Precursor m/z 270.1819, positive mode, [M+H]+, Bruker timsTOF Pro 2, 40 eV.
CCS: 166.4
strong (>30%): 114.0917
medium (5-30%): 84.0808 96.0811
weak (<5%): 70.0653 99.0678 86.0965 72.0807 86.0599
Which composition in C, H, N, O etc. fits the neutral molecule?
C13H23N3O3
Structure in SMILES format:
CC1CN(CC(=O)NC2CCCCNC2=O)CCO1
